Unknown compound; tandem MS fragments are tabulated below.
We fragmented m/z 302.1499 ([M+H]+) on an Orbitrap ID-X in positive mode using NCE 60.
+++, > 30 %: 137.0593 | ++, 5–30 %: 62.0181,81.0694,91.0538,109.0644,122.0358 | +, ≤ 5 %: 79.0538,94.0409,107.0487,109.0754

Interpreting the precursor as [M+H]+ gives M = 302.1499 - 1.0073, i.e. 301.1426 Da.
Tolerance 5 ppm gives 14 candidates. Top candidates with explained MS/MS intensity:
C16H19N3O3 -0.1 ppm, 96%
C11H20ClN7O +2.8 ppm, 96%
C10H25Cl2N5O -3.3 ppm, 71%
C10H20N7O2P +3.4 ppm, 96%
C13H20FN3O4 -3.9 ppm, 96%
Fragment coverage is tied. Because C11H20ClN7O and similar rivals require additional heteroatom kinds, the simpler C16H19N3O3 is chosen (-0.1 ppm; RDBE 9).
Annotated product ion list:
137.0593 C8H9O2+, loss of C8H11N3O
109.0644 C7H9O+, loss of C9H11N3O2
107.0487 C7H7O+, loss of C9H13N3O2
91.0538 C7H7+, loss of C9H13N3O3; benzyl/tropylium
81.0694 C6H9+, loss of C10H11N3O3
79.0538 C6H7+, loss of C10H13N3O3
Annotation: COc1cccc(CNCc2cccnc2)c1OCC(N)=O, C16H19N3O3
